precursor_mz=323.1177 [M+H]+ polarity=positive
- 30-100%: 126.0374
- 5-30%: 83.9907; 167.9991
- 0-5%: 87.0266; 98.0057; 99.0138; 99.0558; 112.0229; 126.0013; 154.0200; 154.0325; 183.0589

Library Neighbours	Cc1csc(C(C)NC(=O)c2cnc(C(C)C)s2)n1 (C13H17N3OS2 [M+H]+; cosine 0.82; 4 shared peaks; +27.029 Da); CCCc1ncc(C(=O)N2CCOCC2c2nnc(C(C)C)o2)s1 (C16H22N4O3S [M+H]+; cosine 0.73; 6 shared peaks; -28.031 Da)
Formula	C14H18N4O3S
Groups	amide, morpholine, thiazole
Smiles	CCCc1ncc(C(=O)N2CCOCC2c2nnc(C)o2)s1
Instrument	Bruker timsTOF Pro 2
Collision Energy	60 eV
Ccs	178.6
